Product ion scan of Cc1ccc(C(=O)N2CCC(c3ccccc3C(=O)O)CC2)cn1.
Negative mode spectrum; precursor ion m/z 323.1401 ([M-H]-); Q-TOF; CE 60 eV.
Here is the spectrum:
strong (>30%): 92.050 159.056
medium (5-30%): 130.052 145.041 145.077 157.077 277.131
weak (<5%): 95.037
CCS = 264.9
